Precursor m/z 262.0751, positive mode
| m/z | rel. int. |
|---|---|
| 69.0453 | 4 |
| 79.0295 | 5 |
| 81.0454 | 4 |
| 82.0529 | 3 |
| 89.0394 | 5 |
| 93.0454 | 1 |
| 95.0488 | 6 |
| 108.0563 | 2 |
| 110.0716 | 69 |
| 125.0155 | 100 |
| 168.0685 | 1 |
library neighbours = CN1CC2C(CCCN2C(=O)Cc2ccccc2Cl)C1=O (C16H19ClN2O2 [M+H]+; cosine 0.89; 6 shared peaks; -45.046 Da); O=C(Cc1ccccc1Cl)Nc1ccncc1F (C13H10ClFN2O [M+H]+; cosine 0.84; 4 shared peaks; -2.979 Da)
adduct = [M+H]+
neutral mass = 261.0669
candidate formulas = C9H13FN3O3P (-0.1 ppm), C11H17ClNO2P (-2.8 ppm), C13H12ClN3O (+3.6 ppm), C8H17F2NO2S2 (+3.6 ppm), C6H14F2N3O4P (-4.5 ppm); 27 CHNOPSFCl formulas within 10 ppm
formula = C13H12ClN3O
precursor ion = C13H13ClN3O+
groups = amide, benzene ring, aryl chloride
smiles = c1cncc(N(C)C(=O)Cc2cccc(Cl)c2)n1
name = 2-(3-chlorophenyl)-N-methyl-N-(pyrazin-2-yl)acetamide
instrument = Bruker timsTOF Pro 2
collision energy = 40 eV
ccs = 160.8
